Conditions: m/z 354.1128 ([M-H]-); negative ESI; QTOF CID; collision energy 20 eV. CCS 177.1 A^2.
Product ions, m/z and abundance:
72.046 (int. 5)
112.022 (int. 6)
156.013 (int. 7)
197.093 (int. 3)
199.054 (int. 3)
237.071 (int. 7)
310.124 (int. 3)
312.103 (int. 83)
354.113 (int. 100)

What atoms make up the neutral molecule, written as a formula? C15H21N3O5S. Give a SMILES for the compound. C(C1CN(C(=O)c2sc(C)nc2C)CCO1)N(CC(=O)O)C(C)=O.
